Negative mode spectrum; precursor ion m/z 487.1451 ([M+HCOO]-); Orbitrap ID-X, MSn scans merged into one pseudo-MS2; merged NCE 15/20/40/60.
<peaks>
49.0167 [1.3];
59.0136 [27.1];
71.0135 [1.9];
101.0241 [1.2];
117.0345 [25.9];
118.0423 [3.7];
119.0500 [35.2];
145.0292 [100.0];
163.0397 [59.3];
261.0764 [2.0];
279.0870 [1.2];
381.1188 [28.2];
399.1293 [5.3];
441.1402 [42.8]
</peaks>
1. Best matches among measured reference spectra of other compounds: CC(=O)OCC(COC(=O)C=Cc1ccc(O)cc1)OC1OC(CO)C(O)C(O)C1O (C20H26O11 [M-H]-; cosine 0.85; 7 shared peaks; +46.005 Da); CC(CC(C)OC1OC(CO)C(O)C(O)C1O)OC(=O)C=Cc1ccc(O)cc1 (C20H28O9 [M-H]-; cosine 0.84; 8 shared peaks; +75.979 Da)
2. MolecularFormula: C20H26O11
3. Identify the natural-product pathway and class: Shikimates and Phenylpropanoids; Phenylpropanoids (C6-C3)
4. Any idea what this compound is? Regaloside I
5. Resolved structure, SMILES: C(OC(C)=O)C(COC1OC(CO)C(O)C(O)C1O)OC(=O)C=Cc1ccc(O)cc1
